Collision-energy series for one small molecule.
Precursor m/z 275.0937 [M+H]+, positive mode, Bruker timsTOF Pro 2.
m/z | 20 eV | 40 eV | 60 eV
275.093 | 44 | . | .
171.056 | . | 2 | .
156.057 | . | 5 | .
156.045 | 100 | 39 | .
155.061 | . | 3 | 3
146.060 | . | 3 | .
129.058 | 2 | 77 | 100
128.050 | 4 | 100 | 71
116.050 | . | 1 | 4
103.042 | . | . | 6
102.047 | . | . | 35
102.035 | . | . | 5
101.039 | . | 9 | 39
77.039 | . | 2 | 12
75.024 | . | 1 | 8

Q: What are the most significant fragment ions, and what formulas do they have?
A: 129.058 C9H7N+; 128.050 C9H6N+; 77.039 C6H5+
Q: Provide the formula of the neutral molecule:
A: C16H10N4O
Q: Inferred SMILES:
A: c1ccc(-c2noc(-c3cccc4cnccc34)n2)nc1
Q: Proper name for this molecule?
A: 5-[3-(pyridin-2-yl)-1,2,4-oxadiazol-5-yl]isoquinoline
